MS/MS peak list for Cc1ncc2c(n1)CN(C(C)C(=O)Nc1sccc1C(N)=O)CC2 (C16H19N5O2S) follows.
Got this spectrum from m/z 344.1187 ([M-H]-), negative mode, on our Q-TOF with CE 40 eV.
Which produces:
weak (up to 5%) at m/z 96.999 [C4H3NS-] 123.986 [C5H2NOS-] 179.029 [C8H7N2OS-].
medium (5 to 30%) at m/z 107.025 98.007 [C4H4NS-] 106.017.
strong (over 30%) at m/z 140.005.
